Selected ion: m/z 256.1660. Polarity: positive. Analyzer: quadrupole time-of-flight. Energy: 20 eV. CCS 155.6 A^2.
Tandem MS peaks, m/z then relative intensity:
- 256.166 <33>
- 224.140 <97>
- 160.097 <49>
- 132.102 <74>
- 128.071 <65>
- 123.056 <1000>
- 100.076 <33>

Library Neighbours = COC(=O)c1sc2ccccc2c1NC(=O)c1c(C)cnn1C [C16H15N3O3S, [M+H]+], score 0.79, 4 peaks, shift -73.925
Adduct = [M+H]+
Formula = C12H21N3O3
Rdbe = 4
Smiles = c1nn(C)c(C)c1C(=O)N(CCOC)CCOC
